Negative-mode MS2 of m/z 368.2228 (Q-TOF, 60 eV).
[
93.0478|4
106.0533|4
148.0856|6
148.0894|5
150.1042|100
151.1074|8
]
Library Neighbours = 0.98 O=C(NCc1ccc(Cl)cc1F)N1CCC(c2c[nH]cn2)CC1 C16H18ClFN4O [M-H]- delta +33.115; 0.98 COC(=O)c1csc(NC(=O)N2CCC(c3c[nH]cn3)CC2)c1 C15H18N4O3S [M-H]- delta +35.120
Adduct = [M+Cl]-
Formula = C18H31N5O
Fragments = 150.1042 C8H12N3-, 106.0533 C6H6N2-
Groups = secondary amine; urea; piperidine; imidazole
Smiles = CC1(C)CC(NC(=O)N2CCCCC2c2ncc[nH]2)CC(C)(C)N1
Name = 2-(1H-imidazol-2-yl)-N-(2,2,6,6-tetramethylpiperidin-4-yl)piperidine-1-carboxamide
